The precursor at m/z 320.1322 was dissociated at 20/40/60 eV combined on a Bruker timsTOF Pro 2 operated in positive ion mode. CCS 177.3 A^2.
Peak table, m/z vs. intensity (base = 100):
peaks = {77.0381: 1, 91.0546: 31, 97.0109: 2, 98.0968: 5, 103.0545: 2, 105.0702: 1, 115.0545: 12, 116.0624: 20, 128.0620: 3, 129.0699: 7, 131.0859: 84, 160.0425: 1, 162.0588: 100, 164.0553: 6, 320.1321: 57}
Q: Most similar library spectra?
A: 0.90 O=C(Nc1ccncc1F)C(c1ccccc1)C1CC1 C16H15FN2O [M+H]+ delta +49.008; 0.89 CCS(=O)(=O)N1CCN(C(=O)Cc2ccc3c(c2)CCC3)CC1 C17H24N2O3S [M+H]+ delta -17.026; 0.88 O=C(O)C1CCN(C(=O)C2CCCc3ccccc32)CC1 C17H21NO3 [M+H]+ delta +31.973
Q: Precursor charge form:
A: [M+H]+
Q: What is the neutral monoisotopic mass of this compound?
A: 319.1242
Q: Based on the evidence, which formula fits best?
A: C17H21NO3S
Q: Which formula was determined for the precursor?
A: C17H22NO3S+
Q: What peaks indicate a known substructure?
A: 91.0546 = benzyl/tropylium
Q: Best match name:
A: (3aR,6aS)-5-[2-(3-cyclopropylphenyl)acetyl]-hexahydro-1H-2lambda6-thieno[3,4-c]pyrrole-2,2-dione
Q: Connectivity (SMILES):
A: O=C(Cc1cccc(C2CC2)c1)N1CC2CS(=O)(=O)CC2C1
